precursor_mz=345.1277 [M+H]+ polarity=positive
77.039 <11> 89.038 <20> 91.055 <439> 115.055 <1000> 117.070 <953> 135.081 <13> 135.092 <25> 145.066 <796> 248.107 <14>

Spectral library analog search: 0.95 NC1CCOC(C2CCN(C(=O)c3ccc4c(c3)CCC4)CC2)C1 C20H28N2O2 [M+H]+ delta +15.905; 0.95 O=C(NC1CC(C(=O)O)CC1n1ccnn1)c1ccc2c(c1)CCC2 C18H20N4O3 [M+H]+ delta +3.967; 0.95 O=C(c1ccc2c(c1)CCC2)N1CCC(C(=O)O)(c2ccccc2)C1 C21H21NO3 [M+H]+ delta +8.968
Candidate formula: C18H20N2O3S
Main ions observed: 145.066 C10H9O+, 117.070 C9H9+, 115.055 C9H7+, 91.055 C7H7+
Compound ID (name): N-[3-methyl-4-(methylsulfamoyl)phenyl]-2,3-dihydro-1H-indene-5-carboxamide
In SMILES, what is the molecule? CNS(=O)(=O)c1ccc(NC(=O)c2ccc3c(c2)CCC3)cc1C
Instrument: Bruker timsTOF Pro 2
Collision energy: 60 eV
CCS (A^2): 190.6
